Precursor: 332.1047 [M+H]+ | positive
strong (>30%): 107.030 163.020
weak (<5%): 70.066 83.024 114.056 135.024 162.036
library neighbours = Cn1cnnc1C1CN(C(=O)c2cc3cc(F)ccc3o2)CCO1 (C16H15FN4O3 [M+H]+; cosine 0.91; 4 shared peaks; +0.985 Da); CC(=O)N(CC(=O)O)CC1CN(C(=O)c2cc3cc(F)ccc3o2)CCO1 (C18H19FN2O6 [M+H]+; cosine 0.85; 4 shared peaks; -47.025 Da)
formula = C16H14FN3O4
precursor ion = C16H15FN3O4+
fragments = 163.020 C9H4FO2+; 162.036 C9H5FNO+; 114.056 C5H8NO2+; 107.030 C7H4F+
groups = amide, benzene ring, morpholine, furan, aryl fluoride
smiles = Cc1nnc(C2CN(C(=O)c3cc4cc(F)ccc4o3)CCO2)o1
instrument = Bruker timsTOF Pro 2
collision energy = 60 eV
ccs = 173.1
